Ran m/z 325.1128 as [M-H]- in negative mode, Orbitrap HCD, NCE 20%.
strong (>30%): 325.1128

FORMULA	C17H18N4OS
